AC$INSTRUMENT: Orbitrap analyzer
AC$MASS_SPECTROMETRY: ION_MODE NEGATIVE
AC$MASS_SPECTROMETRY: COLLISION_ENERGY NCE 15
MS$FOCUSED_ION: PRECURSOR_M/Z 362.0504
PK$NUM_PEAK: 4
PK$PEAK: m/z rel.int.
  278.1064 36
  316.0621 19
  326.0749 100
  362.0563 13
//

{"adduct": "[M+Cl]-", "neutral_mass": "327.0824", "candidate_formulas": "C11H21NO6S2 (-0.1 ppm), C7H17F3N3O6P (+0.9 ppm), C12H17N5O2S2 (-4.2 ppm); 37 CHNOPSFCl formulas within 5 ppm", "formula": "C12H17N5O2S2", "smiles": "COCCc1nsc(NC(C)CNC(=O)c2ccsn2)n1"}
